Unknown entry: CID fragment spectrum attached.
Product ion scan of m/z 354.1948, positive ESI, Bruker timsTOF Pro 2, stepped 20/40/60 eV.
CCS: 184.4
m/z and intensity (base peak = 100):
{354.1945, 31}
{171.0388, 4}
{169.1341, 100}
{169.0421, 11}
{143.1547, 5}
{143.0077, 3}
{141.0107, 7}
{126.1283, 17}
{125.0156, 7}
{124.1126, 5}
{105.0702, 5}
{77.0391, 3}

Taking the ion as [M+H]+, the neutral mass is 354.1948 - 1.0073 = 353.1875 Da.
Got 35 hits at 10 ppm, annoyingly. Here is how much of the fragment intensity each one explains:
C13H25F2N5O4 +0.2 ppm, 87%
C18H28ClN3O2 +1.5 ppm, 96%
C17H28N3O3P +2.0 ppm, 96%
C16H27N5O2S -2.9 ppm, 92%
C10H25FN9O2P +6.3 ppm, 96%
Spectrum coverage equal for C18H28ClN3O2 and C17H28N3O3P. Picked C18H28ClN3O2, +1.5 ppm, RDBE 6.
Here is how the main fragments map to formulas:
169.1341 C9H17N2O+, loss of C9H12ClNO
169.0421 C9H10ClO+, loss of C9H19N3O
143.1547 C8H19N2+, loss of C10H10ClNO2
141.0107 C7H6ClO+, loss of C11H23N3O
126.1283 C8H16N+, loss of C10H13ClN2O2
125.0156 C7H6Cl+, loss of C11H23N3O2; chlorobenzyl
124.1126 C8H14N+, loss of C10H15ClN2O2
105.0702 C8H9+, loss of C10H20ClN3O2
Fragments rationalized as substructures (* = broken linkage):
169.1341 *C(=O)NCC1CCCCN(C)C1
169.0421 *Cc1ccc(Cl)cc1OCC
143.1547 *NCC1CCCCN(C)C1
126.1283 *CC1CCCCN(C)C1
Compound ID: 3-[(4-chloro-2-ethoxyphenyl)methyl]-1-[(1-methylazepan-3-yl)methyl]urea; molecular formula C18H28ClN3O2; SMILES CCOc1cc(Cl)ccc1CNC(=O)NCC1CCCCN(C)C1
